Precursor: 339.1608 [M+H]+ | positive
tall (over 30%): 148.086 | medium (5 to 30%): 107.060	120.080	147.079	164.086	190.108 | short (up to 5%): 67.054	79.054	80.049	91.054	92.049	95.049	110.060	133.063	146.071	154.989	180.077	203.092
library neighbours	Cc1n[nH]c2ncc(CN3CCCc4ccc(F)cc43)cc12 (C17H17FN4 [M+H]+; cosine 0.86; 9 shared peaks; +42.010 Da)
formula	C19H19FN4O
fragments	203.092 C10H11N4O+, 164.086 C10H11FN+, 148.086 C8H10N3+, 147.079 C8H9N3+
groups	amide, benzene ring, pyridine, pyrazole, aryl fluoride
smiles	Cc1cc(C(=O)N2CCc3cc(F)cc(C)c3C2)c2c(C)[nH]nc2n1
instrument	Orbitrap ID-X
collision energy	60% (normalized)
